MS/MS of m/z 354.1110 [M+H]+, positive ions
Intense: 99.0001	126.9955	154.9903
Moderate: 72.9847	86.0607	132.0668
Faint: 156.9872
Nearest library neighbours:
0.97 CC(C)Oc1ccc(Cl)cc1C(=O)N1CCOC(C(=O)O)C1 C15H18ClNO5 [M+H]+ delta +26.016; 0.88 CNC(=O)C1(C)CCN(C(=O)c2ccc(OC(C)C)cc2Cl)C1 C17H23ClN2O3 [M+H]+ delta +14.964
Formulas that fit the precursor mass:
C8H22ClF2N7S2 (+0.7 ppm), C17H20ClNO5 (+2.0 ppm), C12H20FN3O6S (-5.6 ppm); 89 CHNOPSFCl formulas within 10 ppm
From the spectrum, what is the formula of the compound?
C17H20ClNO5
Enter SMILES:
O=C(O)C1CN(C(=O)c2cc(Cl)ccc2OC2CCCC2)CCO1
Which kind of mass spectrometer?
Bruker timsTOF Pro 2
Energy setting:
60 eV
CCS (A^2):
178.7
